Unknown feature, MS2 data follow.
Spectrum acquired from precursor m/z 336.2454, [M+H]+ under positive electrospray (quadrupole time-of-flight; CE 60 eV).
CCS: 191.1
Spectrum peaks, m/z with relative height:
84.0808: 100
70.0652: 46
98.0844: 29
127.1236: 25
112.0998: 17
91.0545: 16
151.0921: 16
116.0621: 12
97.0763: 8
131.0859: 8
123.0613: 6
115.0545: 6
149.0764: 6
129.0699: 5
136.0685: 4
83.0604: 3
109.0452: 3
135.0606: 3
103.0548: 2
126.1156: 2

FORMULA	C19H30FN3O
GROUPS	amide; tertiary amine; benzene ring; piperazine; aryl fluoride
SMILES	CCN1CCN(CCC(=O)NC(C)c2cc(C)c(F)c(C)c2)CC1
